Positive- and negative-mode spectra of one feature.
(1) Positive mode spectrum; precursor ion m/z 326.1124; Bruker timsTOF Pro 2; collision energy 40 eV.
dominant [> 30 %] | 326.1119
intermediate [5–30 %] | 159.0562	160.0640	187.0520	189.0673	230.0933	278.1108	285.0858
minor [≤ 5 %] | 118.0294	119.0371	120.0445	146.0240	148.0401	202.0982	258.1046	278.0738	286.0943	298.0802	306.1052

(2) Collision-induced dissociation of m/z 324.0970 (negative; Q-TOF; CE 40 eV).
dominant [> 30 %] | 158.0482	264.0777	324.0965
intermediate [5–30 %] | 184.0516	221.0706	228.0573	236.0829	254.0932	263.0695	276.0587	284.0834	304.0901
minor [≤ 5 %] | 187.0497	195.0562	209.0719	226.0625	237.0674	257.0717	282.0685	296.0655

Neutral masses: 325.1051 from 326.1124 as [M+H]+; 325.1043 from 324.0970 as [M-H]-.
FORMULA: C15H14F3N3O2
FRAGMENTS: from the [M-H]- precursor, 284.0834 C15H11FN3O2-; 264.0777 C15H10N3O2-; 236.0829 C14H10N3O-; 184.0516 C10H6N3O-; 158.0482 C9H6N2O-
SMILES: Cc1nc2cc(C(=O)N3CCCC3C(F)(F)F)ccc2c(=O)[nH]1
